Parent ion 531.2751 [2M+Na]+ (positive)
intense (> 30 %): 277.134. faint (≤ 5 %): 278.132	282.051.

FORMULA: C13H19FN2O2
INSTRUMENT: Bruker timsTOF Pro 2
COLLISION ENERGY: 20 eV
CCS: 220.8
